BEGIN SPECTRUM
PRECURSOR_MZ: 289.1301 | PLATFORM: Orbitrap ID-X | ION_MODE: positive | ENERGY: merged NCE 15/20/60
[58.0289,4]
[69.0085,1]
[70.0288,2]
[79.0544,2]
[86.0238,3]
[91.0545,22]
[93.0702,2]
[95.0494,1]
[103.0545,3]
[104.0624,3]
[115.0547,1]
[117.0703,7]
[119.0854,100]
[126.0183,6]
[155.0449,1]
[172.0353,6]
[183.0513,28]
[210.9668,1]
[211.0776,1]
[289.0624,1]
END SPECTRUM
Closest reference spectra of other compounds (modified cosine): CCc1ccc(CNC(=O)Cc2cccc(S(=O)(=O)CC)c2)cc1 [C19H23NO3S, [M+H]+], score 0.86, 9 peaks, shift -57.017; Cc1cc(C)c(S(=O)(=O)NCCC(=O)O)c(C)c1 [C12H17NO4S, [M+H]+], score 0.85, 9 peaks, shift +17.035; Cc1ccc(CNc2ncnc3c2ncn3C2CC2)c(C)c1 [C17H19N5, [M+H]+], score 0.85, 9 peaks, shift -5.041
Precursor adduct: [M+H]+
Predicted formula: C14H16N4O3
Which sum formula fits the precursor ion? C14H17N4O3+
Anything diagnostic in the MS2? 91.0545 = benzyl/tropylium
Connectivity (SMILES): Cc1cccc(C)c1CNC(=O)c1cn(CC(=O)O)nn1
